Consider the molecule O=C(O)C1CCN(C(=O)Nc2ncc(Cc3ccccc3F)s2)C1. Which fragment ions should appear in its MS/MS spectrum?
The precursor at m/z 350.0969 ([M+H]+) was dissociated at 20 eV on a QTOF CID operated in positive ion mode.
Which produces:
350.098 100 C16H17FN3O3S+
235.034 71 C11H8FN2OS+
116.071 69 C5H10NO2+
98.060 9 C5H8NO+
209.054 5 C10H10FN2S+
237.030 4
142.050 4 C6H8NO3+
CCS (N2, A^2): 183.9
